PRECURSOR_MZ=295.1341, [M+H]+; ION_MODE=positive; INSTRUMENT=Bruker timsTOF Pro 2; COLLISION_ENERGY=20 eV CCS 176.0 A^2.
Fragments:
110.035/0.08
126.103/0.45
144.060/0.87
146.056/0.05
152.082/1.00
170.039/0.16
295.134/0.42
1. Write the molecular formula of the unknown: C12H18N6OS
2. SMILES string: CCCc1nnc(NC(=O)Nc2cnn(CCC)c2)s1
